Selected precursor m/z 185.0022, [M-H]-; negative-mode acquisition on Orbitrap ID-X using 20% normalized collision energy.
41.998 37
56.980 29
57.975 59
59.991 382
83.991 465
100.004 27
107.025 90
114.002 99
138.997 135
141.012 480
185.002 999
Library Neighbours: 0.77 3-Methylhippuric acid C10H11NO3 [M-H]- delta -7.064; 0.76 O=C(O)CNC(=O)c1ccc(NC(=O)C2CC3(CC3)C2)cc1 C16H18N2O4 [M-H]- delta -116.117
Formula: C6H6N2O3S
Precursor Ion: C6H5N2O3S-
Fragments: 141.012 C5H5N2OS-, 138.997 C5H3N2OS-, 114.002 C4H4NOS-, 83.991 C3H2NS-, 41.998 CNO-
Smiles: O=C(O)CNC(=O)c1cscn1
